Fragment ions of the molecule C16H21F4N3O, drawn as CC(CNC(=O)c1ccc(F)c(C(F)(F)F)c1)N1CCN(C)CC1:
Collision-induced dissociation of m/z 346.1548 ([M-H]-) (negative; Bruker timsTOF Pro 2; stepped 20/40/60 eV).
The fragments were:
LARGE (>30%): 163.018 [C7H3F4-] / 346.155 [C16H20F4N3O-]. MEDIUM (5-30%): 92.996 / 143.012 [C7H2F3-]. SMALL (<5%): 123.005 [C7HF2-].
Collision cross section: 181.6
